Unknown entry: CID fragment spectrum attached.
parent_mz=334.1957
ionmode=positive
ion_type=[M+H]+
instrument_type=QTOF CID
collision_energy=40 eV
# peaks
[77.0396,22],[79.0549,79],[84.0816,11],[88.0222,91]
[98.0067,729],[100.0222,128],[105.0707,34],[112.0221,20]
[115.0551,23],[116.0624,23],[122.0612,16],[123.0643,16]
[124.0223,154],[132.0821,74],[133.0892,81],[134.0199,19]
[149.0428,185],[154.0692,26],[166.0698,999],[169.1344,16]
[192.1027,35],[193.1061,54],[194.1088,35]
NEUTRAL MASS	333.1875
FORMULA	C18H27N3OS
RDBE	7
GROUPS	amide, tertiary amine, piperidine, thiazole
SMILES	O=C(NC1CCN(Cc2cnc(C3CCCC3)s2)CC1)C1CC1
NAME	N-{1-[(2-cyclopentyl-1,3-thiazol-5-yl)methyl]piperidin-4-yl}cyclopropanecarboxamide
